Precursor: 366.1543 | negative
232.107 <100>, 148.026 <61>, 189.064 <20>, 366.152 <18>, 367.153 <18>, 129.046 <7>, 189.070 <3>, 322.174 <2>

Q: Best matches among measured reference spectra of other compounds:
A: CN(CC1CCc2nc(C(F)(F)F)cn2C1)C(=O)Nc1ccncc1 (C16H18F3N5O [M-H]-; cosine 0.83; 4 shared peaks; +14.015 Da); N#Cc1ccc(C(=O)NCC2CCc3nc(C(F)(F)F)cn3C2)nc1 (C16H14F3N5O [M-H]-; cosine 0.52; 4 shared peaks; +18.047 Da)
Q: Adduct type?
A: [M-H]-
Q: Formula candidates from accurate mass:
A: C11H22FN7O6 (0.0 ppm), C17H20F3N5O (-1.1 ppm), C9H22ClF4N9 (-1.9 ppm); 63 CHNOPSFCl formulas within 10 ppm
Q: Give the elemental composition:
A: C17H20F3N5O
Q: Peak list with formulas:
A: 232.107 C10H13F3N3-; 189.064 C8H8F3N2-
Q: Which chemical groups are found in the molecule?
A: urea; pyridine; imidazole; trifluoromethyl
Q: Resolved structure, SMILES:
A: Cc1ccncc1NC(=O)N(C)CC1CCc2nc(C(F)(F)F)cn2C1
Q: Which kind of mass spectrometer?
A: Bruker timsTOF Pro 2
Q: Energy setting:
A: stepped 20/40/60 eV
Q: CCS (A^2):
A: 197.1
